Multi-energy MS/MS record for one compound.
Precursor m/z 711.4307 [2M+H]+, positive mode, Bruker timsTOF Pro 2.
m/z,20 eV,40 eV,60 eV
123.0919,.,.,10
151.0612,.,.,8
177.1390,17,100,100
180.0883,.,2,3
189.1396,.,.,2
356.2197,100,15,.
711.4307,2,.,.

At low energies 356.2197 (C18H26N7O+) dominates the spectrum; 177.1390 (C11H17N2+) does so at high energies.
{"formula": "C18H25N7O", "smiles": "CC1(C)CN(C(=O)c2nc3n(n2)CCCN3)C1c1nccn1CC1CC1"}
